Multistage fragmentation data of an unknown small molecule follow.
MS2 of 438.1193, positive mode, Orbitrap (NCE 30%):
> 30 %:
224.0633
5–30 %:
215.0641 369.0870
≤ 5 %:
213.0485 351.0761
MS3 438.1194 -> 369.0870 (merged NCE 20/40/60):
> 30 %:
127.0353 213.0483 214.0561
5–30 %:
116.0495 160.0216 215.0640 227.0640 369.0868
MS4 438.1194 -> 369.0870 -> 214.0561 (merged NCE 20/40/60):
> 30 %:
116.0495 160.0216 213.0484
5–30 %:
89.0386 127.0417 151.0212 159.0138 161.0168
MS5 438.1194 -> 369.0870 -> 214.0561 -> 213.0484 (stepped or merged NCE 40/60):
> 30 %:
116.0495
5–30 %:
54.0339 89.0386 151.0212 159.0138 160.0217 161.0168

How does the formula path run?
C22H18F2N5OS+ -(C2H3N3)-> C20H15F2N2OS+ -(C8H5F2O)-> C12H10N2S+ -(H)-> C12H9N2S+
1. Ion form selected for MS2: [M+H]+
2. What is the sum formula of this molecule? C22H17F2N5OS
3. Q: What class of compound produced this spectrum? Phenylpropanes
4. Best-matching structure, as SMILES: CC(c1nc(-c2ccc(C#N)cc2)cs1)C(O)(Cn1cncn1)c1ccc(F)cc1F
5. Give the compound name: Ravuconazole
